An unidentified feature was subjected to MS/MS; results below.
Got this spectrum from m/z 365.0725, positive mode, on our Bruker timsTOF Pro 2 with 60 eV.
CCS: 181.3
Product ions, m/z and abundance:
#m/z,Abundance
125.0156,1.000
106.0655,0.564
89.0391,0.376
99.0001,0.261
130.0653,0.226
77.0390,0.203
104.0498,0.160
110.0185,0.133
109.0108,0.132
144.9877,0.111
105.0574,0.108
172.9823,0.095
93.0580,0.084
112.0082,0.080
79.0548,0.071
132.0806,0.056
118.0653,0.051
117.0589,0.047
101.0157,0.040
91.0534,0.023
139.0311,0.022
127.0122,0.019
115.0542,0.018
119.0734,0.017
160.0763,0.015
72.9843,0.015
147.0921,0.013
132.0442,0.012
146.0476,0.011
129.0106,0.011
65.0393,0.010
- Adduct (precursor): [M+H]+
- Elemental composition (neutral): C17H17ClN2O3S
- Give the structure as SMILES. Cc1cccc(S(=O)(=O)NC2CCN(c3ccccc3)C2=O)c1Cl
